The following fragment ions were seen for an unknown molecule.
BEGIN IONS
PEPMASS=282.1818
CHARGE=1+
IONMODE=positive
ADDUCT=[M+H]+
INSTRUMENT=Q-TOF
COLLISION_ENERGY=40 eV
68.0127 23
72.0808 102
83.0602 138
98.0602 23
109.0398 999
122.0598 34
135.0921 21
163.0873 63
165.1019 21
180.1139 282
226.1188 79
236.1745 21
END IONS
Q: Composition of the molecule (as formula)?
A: C14H23N3O3
Q: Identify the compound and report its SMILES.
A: Cc1c(C(=O)NC(C(=O)O)C(C)C)cnn1CC(C)C
